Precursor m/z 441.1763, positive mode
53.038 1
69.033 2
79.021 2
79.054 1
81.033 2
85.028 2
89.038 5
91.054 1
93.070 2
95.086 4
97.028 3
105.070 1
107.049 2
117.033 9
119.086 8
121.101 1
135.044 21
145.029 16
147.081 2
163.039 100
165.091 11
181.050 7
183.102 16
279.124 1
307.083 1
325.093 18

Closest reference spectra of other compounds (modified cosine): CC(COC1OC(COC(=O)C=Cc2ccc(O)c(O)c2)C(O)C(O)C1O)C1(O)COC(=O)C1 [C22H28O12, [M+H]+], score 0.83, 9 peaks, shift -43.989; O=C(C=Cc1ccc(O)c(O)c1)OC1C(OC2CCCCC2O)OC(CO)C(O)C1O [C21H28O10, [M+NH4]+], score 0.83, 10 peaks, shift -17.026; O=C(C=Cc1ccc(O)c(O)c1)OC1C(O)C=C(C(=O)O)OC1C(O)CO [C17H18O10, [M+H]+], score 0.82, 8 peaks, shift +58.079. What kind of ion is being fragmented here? [M+H]+. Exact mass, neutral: 440.1682. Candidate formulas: C16H30F5N2O2PS (+1.0 ppm), C21H28O10 (+1.8 ppm), C16H29ClF4N2O5 (-2.5 ppm); 107 CHNOPSFCl formulas within 5 ppm. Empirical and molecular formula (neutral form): C21H28O10. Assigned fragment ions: 325.093 C15H17O8+; 163.039 C9H7O3+; 135.044 C8H7O2+. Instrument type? Orbitrap ID-X. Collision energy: merged NCE 15/20/60.
